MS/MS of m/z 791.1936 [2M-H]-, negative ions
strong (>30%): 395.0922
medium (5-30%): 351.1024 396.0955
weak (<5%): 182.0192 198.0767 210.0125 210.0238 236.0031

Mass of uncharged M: 396.1001. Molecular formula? C17H18ClFN4O4. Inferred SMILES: Cc1c(C(=O)N(CC(=O)O)C2CCOCC2)nnn1-c1ccc(F)c(Cl)c1. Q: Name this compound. 2-{1-[1-(3-chloro-4-fluorophenyl)-5-methyl-1H-1,2,3-triazol-4-yl]-N-(oxan-4-yl)formamido}acetic acid. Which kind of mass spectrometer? Bruker timsTOF Pro 2. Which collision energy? stepped 20/40/60 eV. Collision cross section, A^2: 271.6.
